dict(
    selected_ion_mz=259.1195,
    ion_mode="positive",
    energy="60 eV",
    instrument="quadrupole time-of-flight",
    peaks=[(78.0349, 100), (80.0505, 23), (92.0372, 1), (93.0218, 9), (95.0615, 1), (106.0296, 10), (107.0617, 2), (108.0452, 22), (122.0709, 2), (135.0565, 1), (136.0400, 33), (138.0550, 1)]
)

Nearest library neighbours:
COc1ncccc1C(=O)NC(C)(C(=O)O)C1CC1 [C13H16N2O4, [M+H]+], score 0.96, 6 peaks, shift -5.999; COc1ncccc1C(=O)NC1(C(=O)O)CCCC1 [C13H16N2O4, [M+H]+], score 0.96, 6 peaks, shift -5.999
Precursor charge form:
[M+H]+
Exact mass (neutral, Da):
258.1117
Empirical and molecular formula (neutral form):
C13H14N4O2
Which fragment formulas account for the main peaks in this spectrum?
136.0400 C7H6NO2+; 80.0505 C5H6N+; 78.0349 C5H4N+
Putative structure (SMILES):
COc1ncccc1C(=O)N1CCc2[nH]ncc2C1
